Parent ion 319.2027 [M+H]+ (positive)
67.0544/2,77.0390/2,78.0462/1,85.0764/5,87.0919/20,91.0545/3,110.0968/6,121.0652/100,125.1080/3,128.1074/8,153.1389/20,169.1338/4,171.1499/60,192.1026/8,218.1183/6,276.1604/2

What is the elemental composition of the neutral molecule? C18H26N2O3
Interpreted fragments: 218.1183 C13H16NO2+, 192.1026 C11H14NO2+, 171.1499 C9H19N2O+, 153.1389 C9H17N2+, 128.1074 C7H14NO+, 121.0652 C8H9O+, 110.0968 C7H12N+, 87.0919 C4H11N2+
SMILES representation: COc1ccc(CC(=O)N2CCN(C3CCCC3O)CC2)cc1
Which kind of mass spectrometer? Bruker timsTOF Pro 2
Which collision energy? 40 eV
CCS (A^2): 173.1
